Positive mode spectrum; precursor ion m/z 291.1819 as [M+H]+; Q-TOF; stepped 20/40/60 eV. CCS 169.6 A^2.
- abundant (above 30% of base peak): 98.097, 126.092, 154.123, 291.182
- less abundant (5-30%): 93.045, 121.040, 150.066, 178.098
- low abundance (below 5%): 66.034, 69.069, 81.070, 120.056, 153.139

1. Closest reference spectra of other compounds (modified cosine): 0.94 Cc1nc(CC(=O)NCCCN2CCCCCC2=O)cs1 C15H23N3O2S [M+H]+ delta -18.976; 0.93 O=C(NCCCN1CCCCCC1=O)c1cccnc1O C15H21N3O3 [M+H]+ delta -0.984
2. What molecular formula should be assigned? C15H22N4O2
3. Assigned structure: Cc1cnc(C(=O)NCCCN2CCCCCC2=O)cn1
